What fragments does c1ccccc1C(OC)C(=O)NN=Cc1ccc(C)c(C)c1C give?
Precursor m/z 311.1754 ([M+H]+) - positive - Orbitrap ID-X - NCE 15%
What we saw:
m/z 134.060 (I 4) "C8H8NO+" / m/z 146.096 (I 3) "C10H12N+" / m/z 148.112 (I 6) "C10H14N+" / m/z 159.055 (I 3) "C9H7N2O+" / m/z 161.107 (I 4) "C10H13N2+" / m/z 251.154 (I 16) "C17H19N2+" / m/z 279.149 (I 100) "C18H19N2O+" / m/z 311.175 (I 6) "C19H23N2O2+"
